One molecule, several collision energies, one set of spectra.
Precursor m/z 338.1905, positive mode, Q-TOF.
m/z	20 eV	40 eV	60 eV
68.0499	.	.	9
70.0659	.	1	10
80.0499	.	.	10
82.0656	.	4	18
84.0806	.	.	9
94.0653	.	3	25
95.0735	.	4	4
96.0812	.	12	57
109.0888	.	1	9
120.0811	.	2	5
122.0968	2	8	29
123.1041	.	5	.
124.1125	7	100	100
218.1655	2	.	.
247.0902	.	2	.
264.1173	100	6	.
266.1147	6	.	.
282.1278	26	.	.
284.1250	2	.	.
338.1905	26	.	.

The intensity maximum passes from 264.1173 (C13H18N3OS+) at low energy to 124.1125 (C8H14N+) at high energy.
Ion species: [M+H]+. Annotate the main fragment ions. 282.1278 C13H20N3O2S+, 264.1173 C13H18N3OS+, 124.1125 C8H14N+, 122.0968 C8H12N+, 96.0812 C6H10N+, 94.0653 C6H8N+, 82.0656 C5H8N+, 70.0659 C4H8N+. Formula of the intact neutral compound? C17H27N3O2S. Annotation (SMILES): C1CC(Nc2ccc(S(=O)(=O)C(C)(C)C)nc2)CCN1CC=C.
